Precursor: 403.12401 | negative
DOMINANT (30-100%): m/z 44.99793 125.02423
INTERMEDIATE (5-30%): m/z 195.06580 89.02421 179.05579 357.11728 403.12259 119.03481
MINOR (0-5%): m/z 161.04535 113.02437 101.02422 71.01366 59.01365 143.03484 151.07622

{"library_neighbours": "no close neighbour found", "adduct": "[M+HCOO]-", "candidate_formulas": "C16H22O9 (-1.6 ppm), C12H18F4N4O4 (-1.7 ppm), C14H22ClF3N2O3 (-3.6 ppm), C9H18F3N8O2P (+4.4 ppm); 46 CHNOPSFCl formulas within 5 ppm", "formula": "C16H22O9", "fragments": "357.11728 C16H21O9-; 195.06580 C10H11O4-; 179.05579 C6H11O6-; 125.02423 C6H5O3-; 119.03481 C4H7O4-; 89.02421 C3H5O3-; 44.99793 CHO2-", "neutral_losses": "CH2O2 (formic acid from the adduct) to 357.11728", "rdbe": "6", "np_class": "Terpenoids / Monoterpenoids", "smiles": "C=CC1C(OC2OC(CO)C(O)C(O)C2O)OC=C2C(=O)OCCC21", "name": "Sweroside", "reported_from": "Swertia japonica, Lonicera japonica, Gentiana lutea, Swertia punicea and 72 more", "instrument": "Orbitrap ID-X", "collision_energy": "20% (normalized)"}
